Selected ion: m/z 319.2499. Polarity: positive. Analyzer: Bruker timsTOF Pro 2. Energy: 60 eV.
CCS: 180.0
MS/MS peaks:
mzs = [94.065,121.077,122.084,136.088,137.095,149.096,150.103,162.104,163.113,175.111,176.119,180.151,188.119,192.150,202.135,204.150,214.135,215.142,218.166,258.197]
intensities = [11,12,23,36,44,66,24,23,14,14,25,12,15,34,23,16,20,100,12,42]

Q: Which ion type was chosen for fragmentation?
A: [M+H]+
Q: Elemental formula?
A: C18H30N4O
Q: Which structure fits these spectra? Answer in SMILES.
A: c1(N2CCCC(CCC(N)=O)C2)nc(C)c(CC(C)C)c(C)n1
